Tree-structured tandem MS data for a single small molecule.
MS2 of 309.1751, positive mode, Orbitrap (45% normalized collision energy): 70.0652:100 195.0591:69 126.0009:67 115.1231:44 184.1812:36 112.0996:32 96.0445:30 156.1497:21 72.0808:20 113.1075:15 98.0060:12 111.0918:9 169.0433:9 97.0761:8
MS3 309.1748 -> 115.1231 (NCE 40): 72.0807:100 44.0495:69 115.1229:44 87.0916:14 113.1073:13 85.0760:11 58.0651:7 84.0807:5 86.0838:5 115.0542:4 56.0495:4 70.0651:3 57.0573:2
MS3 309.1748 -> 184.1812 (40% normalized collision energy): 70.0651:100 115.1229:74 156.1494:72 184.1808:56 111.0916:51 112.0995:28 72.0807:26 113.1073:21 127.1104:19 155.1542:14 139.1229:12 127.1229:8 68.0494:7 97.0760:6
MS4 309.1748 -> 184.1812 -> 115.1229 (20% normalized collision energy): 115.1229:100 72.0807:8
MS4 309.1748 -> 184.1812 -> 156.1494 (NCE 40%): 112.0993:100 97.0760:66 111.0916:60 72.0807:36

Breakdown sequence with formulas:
C15H25N4OS+ -(C9H10N2OS)-> C6H15N2+
C15H25N4OS+ -(C5H3NOS)-> C10H22N3+ -(C4H7N)-> C6H15N2+
C15H25N4OS+ -(C5H3NOS)-> C10H22N3+ -(C2H4)-> C8H18N3+
Adduct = [M+H]+
Formula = C15H24N4OS
Smiles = O=C(Cc1cncs1)N1CCC(N2CCN(CC)CC2)C1
